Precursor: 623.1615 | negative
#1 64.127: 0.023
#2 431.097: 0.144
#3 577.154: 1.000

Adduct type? [M+HCOO]-
Theoretical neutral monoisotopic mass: 578.1636
Possible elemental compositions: C27H30O14 (-0.4 ppm), C35H22F4N2O2 (+2.7 ppm), C19H34Cl2F5N4O4P (+3.1 ppm), C21H40Cl2F3O6PS (+3.6 ppm), C25H26F3N6O5P (-3.7 ppm); 405 CHNOPSFCl formulas within 5 ppm
Elemental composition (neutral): C27H30O14
What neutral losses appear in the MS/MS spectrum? CH2O2 (formic acid from the adduct) to 577.154
Origin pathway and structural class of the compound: Shikimates and Phenylpropanoids / Flavonoids
Can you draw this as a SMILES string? CC1OC(Oc2cc(O)c3c(=O)c(OC4OC(C)C(O)C(O)C4O)c(-c4ccc(O)cc4)oc3c2)C(O)C(O)C1O
Title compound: Kaempferitrin
Instrument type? Orbitrap ID-X
Which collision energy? 20% (normalized)
